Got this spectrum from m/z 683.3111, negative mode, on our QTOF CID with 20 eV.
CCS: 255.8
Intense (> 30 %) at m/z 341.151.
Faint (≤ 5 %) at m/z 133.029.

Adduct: [2M-H]-
Formula: C19H22N2O4
Smiles: Cc1cc(C(=O)N2CCN(C(=O)Cc3ccccc3O)CC2)c(C)o1
